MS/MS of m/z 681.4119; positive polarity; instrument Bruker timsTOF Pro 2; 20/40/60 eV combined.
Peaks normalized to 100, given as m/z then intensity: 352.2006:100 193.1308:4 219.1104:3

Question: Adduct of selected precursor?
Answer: [2M+Na]+
Question: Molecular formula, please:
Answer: C19H27N3O2
Question: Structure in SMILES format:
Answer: N1(C(=O)C(C)NC(=O)NC2Cc3ccccc3C2)CCCCC1C
